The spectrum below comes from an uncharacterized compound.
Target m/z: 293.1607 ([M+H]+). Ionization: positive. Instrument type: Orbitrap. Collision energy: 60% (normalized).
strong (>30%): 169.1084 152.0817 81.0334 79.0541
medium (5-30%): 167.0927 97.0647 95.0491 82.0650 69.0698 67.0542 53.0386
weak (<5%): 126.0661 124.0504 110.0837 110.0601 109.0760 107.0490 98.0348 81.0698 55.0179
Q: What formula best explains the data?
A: C14H20N4O3
Q: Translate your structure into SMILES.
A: O=C(C1CC2CCC1O2)N1CCC(c2n[nH]c(=O)[nH]2)CC1
